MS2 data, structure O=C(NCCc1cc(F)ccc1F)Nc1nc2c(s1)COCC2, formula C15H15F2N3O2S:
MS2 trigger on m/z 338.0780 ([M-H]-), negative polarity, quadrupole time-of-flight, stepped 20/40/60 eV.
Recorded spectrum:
83.992 ... 0.13
125.018 ... 1.00
150.997 ... 0.16
155.029 ... 0.24
308.068 ... 0.34
338.079 ... 0.08
Collision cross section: 181.2
